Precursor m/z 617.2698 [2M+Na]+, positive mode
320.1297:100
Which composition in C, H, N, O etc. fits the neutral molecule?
C15H23NO3S
Exercise: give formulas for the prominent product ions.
320.1297 C15H23NNaO3S+
MS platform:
Bruker timsTOF Pro 2
CE:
20/40/60 eV combined
CCS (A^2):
272.6
